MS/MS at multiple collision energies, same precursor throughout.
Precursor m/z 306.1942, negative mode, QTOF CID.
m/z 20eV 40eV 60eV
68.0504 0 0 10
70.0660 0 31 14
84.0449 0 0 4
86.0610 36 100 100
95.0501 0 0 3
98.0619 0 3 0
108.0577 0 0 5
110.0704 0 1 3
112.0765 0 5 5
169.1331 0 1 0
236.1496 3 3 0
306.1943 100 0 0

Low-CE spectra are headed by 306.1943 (C15H24N5O2-); high-CE spectra are headed by 86.0610 (C4H8NO-).
1. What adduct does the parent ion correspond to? [M-H]-
2. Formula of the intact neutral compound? C15H25N5O2
3. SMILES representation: Cc1cc(NC(=O)N2CCCN(C(=O)CCC)CC2)n(C)n1
4. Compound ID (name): 4-butanoyl-N-(1,3-dimethyl-1H-pyrazol-5-yl)-1,4-diazepane-1-carboxamide
